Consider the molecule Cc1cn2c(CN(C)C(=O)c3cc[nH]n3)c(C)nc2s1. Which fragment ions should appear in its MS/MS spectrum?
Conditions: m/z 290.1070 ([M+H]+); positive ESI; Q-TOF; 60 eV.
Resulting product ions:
Intense: 95.024, 153.049, 165.049 | Moderate: 71.991, 73.011, 80.049, 98.006, 106.066, 108.056, 109.077, 120.068, 124.022, 125.017, 138.037, 139.033, 151.033
CCS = 165.0
